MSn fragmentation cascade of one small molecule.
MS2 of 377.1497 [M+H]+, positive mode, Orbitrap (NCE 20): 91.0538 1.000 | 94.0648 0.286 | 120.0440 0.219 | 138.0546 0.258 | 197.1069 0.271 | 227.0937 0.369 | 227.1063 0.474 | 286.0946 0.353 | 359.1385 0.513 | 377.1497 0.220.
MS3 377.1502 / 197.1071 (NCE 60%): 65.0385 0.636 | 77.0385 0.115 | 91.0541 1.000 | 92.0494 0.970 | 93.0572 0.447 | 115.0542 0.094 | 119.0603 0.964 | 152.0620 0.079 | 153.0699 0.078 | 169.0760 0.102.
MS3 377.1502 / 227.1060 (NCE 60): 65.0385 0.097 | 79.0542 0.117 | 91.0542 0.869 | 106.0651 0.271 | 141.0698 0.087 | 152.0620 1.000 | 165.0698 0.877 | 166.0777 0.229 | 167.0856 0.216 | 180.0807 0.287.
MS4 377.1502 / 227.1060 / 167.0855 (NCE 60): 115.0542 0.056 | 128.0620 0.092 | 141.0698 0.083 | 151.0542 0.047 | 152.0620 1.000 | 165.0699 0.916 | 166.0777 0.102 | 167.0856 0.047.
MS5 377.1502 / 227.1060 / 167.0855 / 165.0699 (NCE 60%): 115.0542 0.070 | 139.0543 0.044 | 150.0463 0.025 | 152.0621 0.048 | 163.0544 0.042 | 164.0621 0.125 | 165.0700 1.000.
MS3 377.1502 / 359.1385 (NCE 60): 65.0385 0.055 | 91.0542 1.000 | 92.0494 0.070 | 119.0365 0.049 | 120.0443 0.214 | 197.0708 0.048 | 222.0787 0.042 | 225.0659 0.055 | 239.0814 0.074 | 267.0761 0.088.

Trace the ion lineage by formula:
C22H21N2O4+, minus C9H8O4 gives C13H13N2+
C22H21N2O4+, minus H2O gives C22H19N2O3+
- State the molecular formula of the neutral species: C22H20N2O4
- What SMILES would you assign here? COc1cccc(C=NNc2ccccc2C(=O)O)c1OCc1ccccc1
